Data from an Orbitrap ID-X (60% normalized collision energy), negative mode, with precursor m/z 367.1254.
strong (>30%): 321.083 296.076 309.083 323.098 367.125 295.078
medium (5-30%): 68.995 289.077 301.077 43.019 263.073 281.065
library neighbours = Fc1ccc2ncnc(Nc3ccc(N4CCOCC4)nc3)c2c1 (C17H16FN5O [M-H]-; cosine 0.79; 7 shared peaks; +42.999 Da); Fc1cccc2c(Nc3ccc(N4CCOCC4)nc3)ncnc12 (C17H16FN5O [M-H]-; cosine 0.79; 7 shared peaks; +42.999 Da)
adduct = [M-H]-
neutral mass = 368.1336
candidate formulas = C24H17FN2O (+0.5 ppm), C11H24F3N2O6P (+0.7 ppm), C21H18F2N2O2 (-2.6 ppm); 51 CHNOPSFCl formulas within 5 ppm
formula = C21H18F2N2O2
fragments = 323.098 C19H13F2N2O-; 321.083 C19H11F2N2O-; 301.077 C19H10FN2O-
smiles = Oc1c(F)cc(-c2cnccc2-c2ccc(N3CCOCC3)cc2)cc1F
